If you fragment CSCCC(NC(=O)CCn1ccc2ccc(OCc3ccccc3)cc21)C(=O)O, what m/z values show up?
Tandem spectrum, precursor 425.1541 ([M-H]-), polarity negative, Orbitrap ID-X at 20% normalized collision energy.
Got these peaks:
mass=131.0367, height=15.3 = C8H5NO-; mass=148.0427, height=21.8 = C5H10NO2S-; mass=154.0497, height=4.0 = C7H8NO3-; mass=202.0529, height=100.0 = C8H12NO3S-; mass=222.0910, height=13.3 = C15H12NO-; mass=334.0978, height=3.9 = C16H18N2O4S-; mass=425.1524, height=19.6 = C23H25N2O4S-
